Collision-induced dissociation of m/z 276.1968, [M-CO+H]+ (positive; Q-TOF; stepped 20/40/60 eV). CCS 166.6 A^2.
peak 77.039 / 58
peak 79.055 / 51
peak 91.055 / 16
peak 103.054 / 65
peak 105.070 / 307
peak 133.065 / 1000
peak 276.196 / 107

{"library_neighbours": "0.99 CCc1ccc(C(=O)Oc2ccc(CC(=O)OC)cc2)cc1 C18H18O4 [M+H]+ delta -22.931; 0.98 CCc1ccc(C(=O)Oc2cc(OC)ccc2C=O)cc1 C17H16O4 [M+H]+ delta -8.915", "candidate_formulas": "C18H25NO3 (+3.3 ppm), C16H27F2NS (+4.0 ppm), C15H29NO3S (-7.8 ppm), C13H23F2N5O (-8.7 ppm); 12 CHNOPSFCl formulas within 10 ppm", "formula": "C18H25NO3", "precursor_ion": "C17H26NO2+", "smiles": "c1cc(C2(C(=O)NCC3CCCO3)CCCC2)ccc1OC"}
